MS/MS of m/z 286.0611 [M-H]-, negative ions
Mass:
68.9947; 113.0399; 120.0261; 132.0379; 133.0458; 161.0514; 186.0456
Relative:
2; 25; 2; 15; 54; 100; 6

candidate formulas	C12H9F4N3O (+0.7 ppm), C10H6FN9O (+1.5 ppm), C8H16F2N3O2PS (+5.2 ppm), C9H10FN5O5 (+6.2 ppm); 40 CHNOPSFCl formulas within 10 ppm
formula	C12H9F4N3O
precursor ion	C12H8F4N3O-
fragments	186.0456 C10H5FN3-; 161.0514 C9H6FN2-
smiles	O=C(NCC(F)(F)F)c1c[nH]nc1-c1ccc(F)cc1
instrument	Bruker timsTOF Pro 2
collision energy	60 eV
ccs	157.3
